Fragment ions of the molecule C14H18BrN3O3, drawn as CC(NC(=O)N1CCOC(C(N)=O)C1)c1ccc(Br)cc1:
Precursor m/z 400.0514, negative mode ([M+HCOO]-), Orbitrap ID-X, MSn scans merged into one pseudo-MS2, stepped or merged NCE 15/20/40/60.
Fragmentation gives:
strong at m/z 129.0669	354.0460	44.9978	74.0246	41.9984.
medium at m/z 86.0246	111.0564	72.0090.
weak at m/z 400.0529	267.0135.
